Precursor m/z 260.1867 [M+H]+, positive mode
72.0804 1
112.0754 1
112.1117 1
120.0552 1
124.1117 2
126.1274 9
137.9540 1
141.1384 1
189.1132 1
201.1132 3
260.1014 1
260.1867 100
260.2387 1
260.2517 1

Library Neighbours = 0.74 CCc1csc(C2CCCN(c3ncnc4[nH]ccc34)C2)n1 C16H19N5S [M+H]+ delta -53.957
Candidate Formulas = C14H21N5 (-1.1 ppm), C13H25NO4 (+4.1 ppm)
Formula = C14H21N5
Smiles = CCCN1CCC(CNc2nccc3[nH]cnc23)C1
Instrument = Orbitrap ID-X
Collision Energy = 20% (normalized)
